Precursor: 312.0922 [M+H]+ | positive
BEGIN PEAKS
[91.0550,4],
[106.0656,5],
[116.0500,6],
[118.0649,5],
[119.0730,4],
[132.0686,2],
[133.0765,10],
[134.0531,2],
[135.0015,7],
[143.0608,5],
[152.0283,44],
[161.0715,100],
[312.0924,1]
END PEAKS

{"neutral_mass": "311.0841", "candidate_formulas": "C7H15ClFN9S (+1.8 ppm), C15H13N5OS (+2.7 ppm), C8H17ClF3N3O4 (-3.4 ppm), C14H15ClFN3O2 (+4.0 ppm), C17H11F2N3O (-6.7 ppm); 53 CHNOPSFCl formulas within 10 ppm", "formula": "C15H13N5OS", "diagnostic_ions": "91.0550 = benzyl/tropylium", "rdbe": "12", "smiles": "CC(Nc1ncnc2sccc12)c1ccc2[nH]c(=O)[nH]c2c1", "name": "5-[1-({thieno[2,3-d]pyrimidin-4-yl}amino)ethyl]-2,3-dihydro-1H-1,3-benzodiazol-2-one", "instrument": "Bruker timsTOF Pro 2", "collision_energy": "stepped 20/40/60 eV", "ccs": "181.0"}
